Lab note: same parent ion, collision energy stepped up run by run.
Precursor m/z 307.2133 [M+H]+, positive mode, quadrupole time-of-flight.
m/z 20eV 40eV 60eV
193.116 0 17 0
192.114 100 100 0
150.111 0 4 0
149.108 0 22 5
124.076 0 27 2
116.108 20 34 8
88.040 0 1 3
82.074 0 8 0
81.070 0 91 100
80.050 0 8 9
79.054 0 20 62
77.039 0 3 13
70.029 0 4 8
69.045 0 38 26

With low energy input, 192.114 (C10H14N3O+) is the prominent product ion; with high energy input, 81.070 (C6H9+) is.
Peak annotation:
192.114 C10H14N3O+, 149.108 C9H13N2+, 124.076 C7H10NO+, 116.108 C6H14NO+, 81.070 C6H9+, 79.054 C6H7+, 77.039 C6H5+, 69.045 C3H5N2+
Which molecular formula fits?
C16H26N4O2
Any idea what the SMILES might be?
CCC1COCCN1C(=O)NC1CCCCC1n1cccn1
